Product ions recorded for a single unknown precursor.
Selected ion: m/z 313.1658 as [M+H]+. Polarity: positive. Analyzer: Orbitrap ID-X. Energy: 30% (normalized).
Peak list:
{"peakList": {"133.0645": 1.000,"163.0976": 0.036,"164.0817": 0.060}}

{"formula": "C17H20N4O2", "smiles": "Cc1ccc(C(=O)NCCCNC(=O)c2cnccn2)cc1C"}
